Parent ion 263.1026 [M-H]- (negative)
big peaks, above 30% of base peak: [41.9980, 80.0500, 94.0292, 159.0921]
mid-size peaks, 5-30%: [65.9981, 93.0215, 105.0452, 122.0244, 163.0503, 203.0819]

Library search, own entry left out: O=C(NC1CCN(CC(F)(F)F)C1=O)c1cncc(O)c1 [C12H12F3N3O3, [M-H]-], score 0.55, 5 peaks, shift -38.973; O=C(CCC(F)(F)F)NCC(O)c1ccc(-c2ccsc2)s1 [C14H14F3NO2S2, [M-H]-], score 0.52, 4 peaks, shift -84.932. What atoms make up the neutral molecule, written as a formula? C13H16N2O4. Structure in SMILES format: COc1ccnc(C(=O)NC(CC2CC2)C(=O)O)c1. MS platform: Orbitrap ID-X. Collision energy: 60% (normalized).
